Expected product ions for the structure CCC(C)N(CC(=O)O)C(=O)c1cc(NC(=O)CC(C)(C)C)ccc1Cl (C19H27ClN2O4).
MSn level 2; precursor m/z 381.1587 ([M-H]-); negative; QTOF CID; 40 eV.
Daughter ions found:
strong (>30%): 337.1698 309.1732 211.1012
medium (5-30%): 335.1515 239.0955 237.0927 237.0802
weak (<5%): 335.1468 244.1202 188.1082 97.0682
